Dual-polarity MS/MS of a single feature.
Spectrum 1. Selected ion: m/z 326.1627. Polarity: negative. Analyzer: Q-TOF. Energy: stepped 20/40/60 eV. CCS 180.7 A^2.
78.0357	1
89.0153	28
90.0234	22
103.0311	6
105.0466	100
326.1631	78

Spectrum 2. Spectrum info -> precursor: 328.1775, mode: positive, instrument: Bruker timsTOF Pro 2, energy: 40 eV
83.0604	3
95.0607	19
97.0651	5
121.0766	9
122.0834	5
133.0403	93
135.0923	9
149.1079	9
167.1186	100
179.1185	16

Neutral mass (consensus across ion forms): 327.1700 from 326.1627 as [M-H]-, 327.1702 from 328.1775 as [M+H]+
State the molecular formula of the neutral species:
C17H21N5O2
Which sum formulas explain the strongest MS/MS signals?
from the [M-H]- precursor, 105.0466 C6H5N2-; 103.0311 C6H3N2-; 90.0234 C5H2N2-; 89.0153 C5HN2-
What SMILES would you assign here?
Cn1nccc1C1OCCCC1CNC(=O)c1ccc(C#N)n1C
